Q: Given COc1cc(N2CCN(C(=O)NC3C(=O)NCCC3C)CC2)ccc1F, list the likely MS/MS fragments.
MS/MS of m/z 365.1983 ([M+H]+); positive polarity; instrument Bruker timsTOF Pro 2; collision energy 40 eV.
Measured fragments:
211.1242 100 C11H16FN2O+
168.0822 44 C9H11FNO+
127.0868 31 C6H11N2O+
155.0819 22 C7H11N2O2+
237.1036 15 C12H14FN2O2+
194.0977 13 C11H13FNO+
167.0743 13
137.0637 12 C8H8FN+
84.0813 9 C5H10N+
166.0666 7 C9H9FNO+
209.1087 7 C11H14FN2O+
195.0963 4
Ion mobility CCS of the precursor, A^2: 186.8
